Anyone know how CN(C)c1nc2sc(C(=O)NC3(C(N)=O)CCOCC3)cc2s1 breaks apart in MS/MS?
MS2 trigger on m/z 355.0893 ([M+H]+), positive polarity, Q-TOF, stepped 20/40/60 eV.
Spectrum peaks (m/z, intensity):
mass	Abund	ion
88.0212	6.8
168.9887	6.5	C6H5N2S2+
183.0052	8.0	C7H7N2S2+
184.0122	8.1
196.9840	40.4	C7H5N2OS2+
198.9788	4.2
210.9996	18.8	C8H7N2OS2+
213.0011	7.6
232.0525	6.3
280.0579	58.3	C12H14N3OS2+
282.0531	9.4
292.0580	9.0	C13H14N3OS2+
310.0682	100.0	C13H16N3O2S2+
312.0652	13.8
338.0648	6.6	C14H16N3O3S2+
355.0903	93.3	C14H19N4O3S2+
CCS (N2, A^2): 188.6
